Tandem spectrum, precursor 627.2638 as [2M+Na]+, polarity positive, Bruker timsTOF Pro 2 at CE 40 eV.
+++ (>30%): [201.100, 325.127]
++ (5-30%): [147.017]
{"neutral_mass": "302.1379", "formula": "C15H18N4O3", "smiles": "Cc1cc(NC(=O)N2CCN(c3cccc(O)c3)CC2)no1"}
